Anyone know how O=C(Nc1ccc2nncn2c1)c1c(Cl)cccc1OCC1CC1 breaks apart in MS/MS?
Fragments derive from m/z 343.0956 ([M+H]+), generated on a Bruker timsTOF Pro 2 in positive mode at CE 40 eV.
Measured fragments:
{106.0407, 2%}
{107.0483, 4%}
{108.0563, 9%}
{134.0357, 10%}
{134.0594, 34%}
{135.0672, 100%}
{154.9902, 7%}
{161.0465, 85%}
{189.1141, 11%}
{225.0780, 5%}
{243.0441, 3%}
{244.0276, 4%}
{253.0735, 2%}
{260.0460, 5%}
{267.0886, 3%}
{271.0387, 2%}
{288.0415, 9%}
{301.0496, 3%}
